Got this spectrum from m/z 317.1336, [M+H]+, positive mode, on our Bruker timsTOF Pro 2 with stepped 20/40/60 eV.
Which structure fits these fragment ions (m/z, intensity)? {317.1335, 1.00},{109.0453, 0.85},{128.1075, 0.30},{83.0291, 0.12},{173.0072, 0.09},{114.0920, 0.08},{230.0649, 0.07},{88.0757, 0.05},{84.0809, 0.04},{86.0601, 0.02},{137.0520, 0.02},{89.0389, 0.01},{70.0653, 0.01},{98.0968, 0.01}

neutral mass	316.1257
precursor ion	C14H22FN2O3S+
fragments	230.0649 C10H13FNO2S+, 173.0072 C7H6FO2S+, 128.1075 C7H14NO+, 114.0920 C6H12NO+, 109.0453 C7H6F+, 88.0757 C4H10NO+, 84.0809 C5H10N+
neutral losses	C4H9NO (morpholine) to 230.0649
diagnostic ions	109.0453 = fluorobenzyl
formula	C14H21FN2O3S
rdbe	5
groups	tertiary amine; sulfonamide; benzene ring; morpholine; aryl fluoride
smiles	c1(F)ccc(C)c(S(=O)(=O)NCC(C)N2CCOCC2)c1
